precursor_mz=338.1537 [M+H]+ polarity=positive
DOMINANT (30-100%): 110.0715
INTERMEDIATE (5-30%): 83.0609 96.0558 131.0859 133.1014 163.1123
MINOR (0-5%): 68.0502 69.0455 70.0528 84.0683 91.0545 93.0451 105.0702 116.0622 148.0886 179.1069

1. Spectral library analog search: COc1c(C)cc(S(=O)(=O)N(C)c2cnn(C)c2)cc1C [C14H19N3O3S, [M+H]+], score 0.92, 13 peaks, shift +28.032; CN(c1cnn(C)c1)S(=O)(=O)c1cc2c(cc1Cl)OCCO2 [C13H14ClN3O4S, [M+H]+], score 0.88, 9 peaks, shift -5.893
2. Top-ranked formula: C16H23N3O3S
3. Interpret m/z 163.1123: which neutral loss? C5H9N3O2S
4. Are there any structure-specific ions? 91.0545 = benzyl/tropylium
5. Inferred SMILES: COc1cc(C)c(S(=O)(=O)N(C)c2cnn(C)c2)cc1C(C)C
6. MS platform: Bruker timsTOF Pro 2
7. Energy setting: 40 eV
8. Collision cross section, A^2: 186.6
